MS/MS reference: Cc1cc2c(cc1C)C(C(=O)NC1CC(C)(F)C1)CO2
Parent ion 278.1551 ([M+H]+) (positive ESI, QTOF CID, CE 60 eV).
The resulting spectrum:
77.0389 <12> <C6H5+>
79.0546 <5> <C6H7+>
91.0546 <64> <C7H7+>
93.0702 <5> <C7H9+>
103.0547 <14> <C8H7+>
104.0623 <17> <C8H8+>
115.0549 <13> <C6H8FO+>
117.0703 <19> <C9H9+>
119.0860 <100> <C9H11+>
132.0573 <5> <C9H8O+>
147.0813 <5>
CCS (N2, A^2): 169.7
